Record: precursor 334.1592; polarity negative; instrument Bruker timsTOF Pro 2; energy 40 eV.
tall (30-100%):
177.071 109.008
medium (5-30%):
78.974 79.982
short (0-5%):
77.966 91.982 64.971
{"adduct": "[M-H]-", "formula": "C17H25N3O2S", "fragments": "109.008 C9H-, 79.982 H2NO2S-, 78.974 HNO2S-, 77.966 NO2S-", "name": "(1-cyclopropylethyl)(methyl){[2-(4-methyl-1H-indol-3-yl)ethyl]sulfamoyl}amine", "smiles": "Cc1cccc2[nH]cc(CCNS(=O)(=O)N(C)C(C)C3CC3)c12"}
